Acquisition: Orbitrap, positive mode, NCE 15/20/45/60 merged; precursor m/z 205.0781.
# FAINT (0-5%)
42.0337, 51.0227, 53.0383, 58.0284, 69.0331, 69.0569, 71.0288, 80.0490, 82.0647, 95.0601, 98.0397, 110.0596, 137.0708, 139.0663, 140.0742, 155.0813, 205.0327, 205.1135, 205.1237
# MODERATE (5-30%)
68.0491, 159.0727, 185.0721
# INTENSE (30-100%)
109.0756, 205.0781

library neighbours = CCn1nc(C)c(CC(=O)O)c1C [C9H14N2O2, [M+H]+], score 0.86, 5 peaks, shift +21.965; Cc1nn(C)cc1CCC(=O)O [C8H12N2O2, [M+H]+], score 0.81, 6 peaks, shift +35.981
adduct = [M+H]+
formula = C8H10F2N2O2
fragments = 185.0721 C8H10FN2O2+; 159.0727 C7H9F2N2+; 109.0756 C6H9N2+
smiles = Cc1nn(C(F)F)c(C)c1CC(=O)O
